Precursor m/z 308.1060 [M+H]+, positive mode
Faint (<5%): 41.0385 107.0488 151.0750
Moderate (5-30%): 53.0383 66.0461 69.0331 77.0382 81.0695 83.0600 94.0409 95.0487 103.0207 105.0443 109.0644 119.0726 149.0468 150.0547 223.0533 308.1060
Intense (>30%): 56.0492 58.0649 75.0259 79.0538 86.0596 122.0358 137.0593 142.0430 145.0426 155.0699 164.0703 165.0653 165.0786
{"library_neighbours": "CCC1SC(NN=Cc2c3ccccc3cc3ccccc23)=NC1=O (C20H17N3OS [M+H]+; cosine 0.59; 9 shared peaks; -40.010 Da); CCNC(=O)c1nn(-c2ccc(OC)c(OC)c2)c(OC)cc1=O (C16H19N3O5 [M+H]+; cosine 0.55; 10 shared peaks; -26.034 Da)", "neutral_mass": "307.0991", "formula": "C14H17N3O3S", "smiles": "COc1ccc(C=NNC2=NC(=O)C(C)(C)S2)cc1OC", "instrument": "Orbitrap ID-X", "collision_energy": "45% (normalized)"}
